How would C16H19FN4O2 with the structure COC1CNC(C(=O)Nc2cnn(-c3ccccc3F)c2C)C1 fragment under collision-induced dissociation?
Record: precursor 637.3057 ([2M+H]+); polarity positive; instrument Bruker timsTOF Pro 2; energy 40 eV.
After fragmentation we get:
#,ProductMz,RA,label
1,100.0764,13,C5H10NO+
2,174.0946,3,
3,192.0937,58,C10H11FN3+
4,194.0916,2,C9H12N3O2+
5,319.1567,100,C16H20FN4O2+
Collision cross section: 245.4
